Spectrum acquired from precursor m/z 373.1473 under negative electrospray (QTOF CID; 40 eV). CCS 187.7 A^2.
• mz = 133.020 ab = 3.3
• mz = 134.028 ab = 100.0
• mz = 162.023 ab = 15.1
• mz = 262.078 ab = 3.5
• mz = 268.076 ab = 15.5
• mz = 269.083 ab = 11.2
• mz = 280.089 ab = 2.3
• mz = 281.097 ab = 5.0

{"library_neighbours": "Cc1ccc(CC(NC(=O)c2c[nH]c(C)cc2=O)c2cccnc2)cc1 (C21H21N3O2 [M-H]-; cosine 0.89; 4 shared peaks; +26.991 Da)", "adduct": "[M-H]-", "candidate_formulas": "C22H19FN4O (+0.8 ppm), C12H27ClN4O7 (-6.0 ppm), C19H29ClFO2P (-8.5 ppm), C11H25ClF2N8S (-9.0 ppm), C19H23ClN4O2 (+9.7 ppm); 96 CHNOPSFCl formulas within 10 ppm", "formula": "C22H19FN4O", "fragments": "262.078 C16H9FN3-, 162.023 C8H3FN2O-, 134.028 C7H3FN2-, 133.020 C7H2FN2-", "groups": "amide; benzene ring; pyridine; imidazole; aryl fluoride", "name": "6-fluoro-N-[(2-methylphenyl)methyl]-N-[(pyridin-3-yl)methyl]-1H-1,3-benzodiazole-4-carboxamide", "smiles": "Cc1ccccc1CN(Cc1cccnc1)C(=O)c1cc(F)cc2[nH]cnc12"}
